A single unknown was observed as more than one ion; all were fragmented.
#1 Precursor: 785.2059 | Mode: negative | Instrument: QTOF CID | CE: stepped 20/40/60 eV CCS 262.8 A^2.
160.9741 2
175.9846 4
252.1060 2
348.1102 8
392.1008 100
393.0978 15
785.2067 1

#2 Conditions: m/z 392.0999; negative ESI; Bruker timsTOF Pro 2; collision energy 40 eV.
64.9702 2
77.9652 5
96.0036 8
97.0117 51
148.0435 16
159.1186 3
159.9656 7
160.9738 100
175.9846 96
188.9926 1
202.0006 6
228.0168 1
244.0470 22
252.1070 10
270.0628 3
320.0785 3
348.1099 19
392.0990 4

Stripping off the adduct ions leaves 393.1066 from 785.2059 as [2M-H]-, 393.1072 from 392.0999 as [M-H]-.
Question: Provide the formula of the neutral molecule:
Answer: C19H23NO4S2
Question: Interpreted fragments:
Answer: from the [2M-H]- precursor, 392.1008 C19H22NO4S2-; 348.1102 C18H22NO2S2-; 175.9846 C5H6NO2S2-
Question: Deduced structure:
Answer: Cc1ccsc1S(=O)(=O)N1CCC(C(CC(=O)O)c2ccccc2)CC1
